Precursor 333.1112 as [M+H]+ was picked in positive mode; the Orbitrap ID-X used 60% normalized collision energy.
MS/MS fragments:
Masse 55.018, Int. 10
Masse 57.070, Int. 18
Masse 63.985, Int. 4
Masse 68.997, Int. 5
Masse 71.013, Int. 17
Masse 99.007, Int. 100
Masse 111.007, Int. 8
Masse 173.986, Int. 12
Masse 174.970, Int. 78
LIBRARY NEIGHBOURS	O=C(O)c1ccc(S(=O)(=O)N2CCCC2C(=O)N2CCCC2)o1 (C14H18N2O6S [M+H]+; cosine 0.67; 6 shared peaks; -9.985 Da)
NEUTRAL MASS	332.1042
FORMULA	C13H20N2O6S
FRAGMENTS	174.970 C5H3O5S+, 173.986 C5H4NO4S+, 111.007 C5H3O3+, 71.013 C3H3O2+, 68.997 C3HO2+, 63.985 H2NOS+, 57.070 C4H9+, 55.018 C3H3O+
RDBE	5
NAME	isopropyl 5-({[(butylamino)carbonyl]amino}sulfonyl)-2-furoate
SMILES	C(=O)(NCCCC)NS(=O)(=O)c1ccc(C(=O)OC(C)C)o1
